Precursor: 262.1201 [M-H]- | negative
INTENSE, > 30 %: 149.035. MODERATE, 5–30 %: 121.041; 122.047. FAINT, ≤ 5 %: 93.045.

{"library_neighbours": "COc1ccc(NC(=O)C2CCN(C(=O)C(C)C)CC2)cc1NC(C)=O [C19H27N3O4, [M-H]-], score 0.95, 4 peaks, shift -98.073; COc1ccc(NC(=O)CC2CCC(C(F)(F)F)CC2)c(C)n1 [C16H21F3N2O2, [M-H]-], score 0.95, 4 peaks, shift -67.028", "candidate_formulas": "C13H17N3O3 (+1.5 ppm), C11H19F2N3S (+2.3 ppm), C11H22NO4P (-4.8 ppm), C12H22ClNO3 (-5.5 ppm), C13H20ClF2N (+8.1 ppm); 11 CHNOPSFCl formulas within 10 ppm", "formula": "C13H17N3O3", "smiles": "C1(C(=O)Nc2ccc(OC)nc2C)CCCC(=O)N1", "name": "(2R)-N-(6-methoxy-2-methylpyridin-3-yl)-6-oxopiperidine-2-carboxamide", "instrument": "Bruker timsTOF Pro 2", "collision_energy": "40 eV", "ccs": "163.8"}
